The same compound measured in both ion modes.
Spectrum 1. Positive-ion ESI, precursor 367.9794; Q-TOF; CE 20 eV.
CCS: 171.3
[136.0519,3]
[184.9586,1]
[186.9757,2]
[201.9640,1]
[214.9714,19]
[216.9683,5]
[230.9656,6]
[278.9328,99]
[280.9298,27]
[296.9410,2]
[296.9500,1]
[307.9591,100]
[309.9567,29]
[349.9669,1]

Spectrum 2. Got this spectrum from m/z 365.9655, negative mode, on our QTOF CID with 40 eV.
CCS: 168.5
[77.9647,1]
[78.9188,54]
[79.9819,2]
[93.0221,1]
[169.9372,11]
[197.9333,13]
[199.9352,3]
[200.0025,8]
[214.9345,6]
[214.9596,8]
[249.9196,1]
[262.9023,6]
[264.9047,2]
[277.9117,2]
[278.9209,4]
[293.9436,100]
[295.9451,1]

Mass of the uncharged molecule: 366.9721 from 367.9794 as [M+H]+; 366.9728 from 365.9655 as [M-H]-.
{"formula": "C11H14BrNO6S", "fragments": "from the [M-H]- precursor, 293.9436 C8H9BrNO4S-; 262.9023 C7H4BrO4S-; 197.9333 C7H3BrO2-; 169.9372 C6H3BrO-; 78.9188 Br-", "smiles": "COc1cc(S(=O)(=O)NCCC(=O)O)c(OC)cc1Br", "name": "3-(4-bromo-2,5-dimethoxybenzenesulfonamido)propanoic acid"}
